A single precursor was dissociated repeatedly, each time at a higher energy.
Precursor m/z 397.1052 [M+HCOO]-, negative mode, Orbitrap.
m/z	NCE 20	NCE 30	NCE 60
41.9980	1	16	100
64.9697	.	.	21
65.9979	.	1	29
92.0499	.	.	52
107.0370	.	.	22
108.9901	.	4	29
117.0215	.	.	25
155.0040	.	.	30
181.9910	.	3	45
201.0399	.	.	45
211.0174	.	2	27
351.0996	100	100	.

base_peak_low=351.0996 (C14H18F3N2O3S-); base_peak_high=41.9980 (CNO-)
1. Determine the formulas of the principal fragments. 351.0996 C14H18F3N2O3S-; 117.0215 C7H3NO-; 108.9901 C3F3O-; 92.0499 C6H6N-; 64.9697 HO2S-; 41.9980 CNO-
2. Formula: C14H19F3N2O3S
3. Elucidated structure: CCCCN(C)S(=O)(=O)c1ccc(NC(=O)CC(F)(F)F)cc1
